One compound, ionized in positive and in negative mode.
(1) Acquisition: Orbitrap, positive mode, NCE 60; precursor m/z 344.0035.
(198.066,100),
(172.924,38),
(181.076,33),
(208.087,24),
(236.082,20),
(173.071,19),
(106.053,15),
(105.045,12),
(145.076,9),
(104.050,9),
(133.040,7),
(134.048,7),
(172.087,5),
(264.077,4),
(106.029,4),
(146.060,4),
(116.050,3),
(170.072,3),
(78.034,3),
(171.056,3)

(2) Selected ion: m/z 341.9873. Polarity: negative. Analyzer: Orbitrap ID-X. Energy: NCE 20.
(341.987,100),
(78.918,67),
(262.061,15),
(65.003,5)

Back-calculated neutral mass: 342.9962 from 344.0035 as [M+H]+; 342.9946 from 341.9873 as [M-H]-.
Question: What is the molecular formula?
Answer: C15H10BrN3O2
Question: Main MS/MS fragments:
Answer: from the [M-H]- precursor, 262.061 C15H8N3O2-; 78.918 Br-; 65.003 C4HO-
Question: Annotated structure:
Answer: O=C(Nc1cnc(-c2ccccc2)nc1)c1ccc(Br)o1
